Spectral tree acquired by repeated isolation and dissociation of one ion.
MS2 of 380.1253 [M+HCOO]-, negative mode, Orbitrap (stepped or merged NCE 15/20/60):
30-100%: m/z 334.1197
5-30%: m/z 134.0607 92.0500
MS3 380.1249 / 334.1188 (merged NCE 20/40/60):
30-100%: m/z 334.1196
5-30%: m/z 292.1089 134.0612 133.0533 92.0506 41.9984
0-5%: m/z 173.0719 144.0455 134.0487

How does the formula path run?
C20H18N3O5-, minus CH2O2 gives C19H16N3O3-
What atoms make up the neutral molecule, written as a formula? C19H17N3O3
In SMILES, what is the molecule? CC(=O)Nc1ccc(C(=O)NCc2cncc(-c3ccco3)c2)cc1
